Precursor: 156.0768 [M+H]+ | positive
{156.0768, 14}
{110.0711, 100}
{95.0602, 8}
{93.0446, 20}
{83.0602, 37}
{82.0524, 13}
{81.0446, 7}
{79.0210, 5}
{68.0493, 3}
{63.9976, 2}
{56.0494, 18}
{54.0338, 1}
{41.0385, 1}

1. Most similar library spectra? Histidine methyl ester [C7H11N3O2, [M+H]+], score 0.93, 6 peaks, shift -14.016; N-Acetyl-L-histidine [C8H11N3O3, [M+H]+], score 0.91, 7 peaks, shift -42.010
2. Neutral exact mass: 155.0695
3. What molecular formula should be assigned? C6H9N3O2
4. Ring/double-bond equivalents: 4
5. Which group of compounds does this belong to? Organic acids and derivatives > Carboxylic acids and derivatives > Amino acids, peptides, and analogues
6. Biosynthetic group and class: Amino acids and Peptides; Small peptides; Aminoacids
7. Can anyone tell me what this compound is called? L-histidine
8. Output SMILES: NC(Cc1cnc[nH]1)C(=O)O
9. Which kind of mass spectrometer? Orbitrap ID-X
10. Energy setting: merged NCE 20/30/60
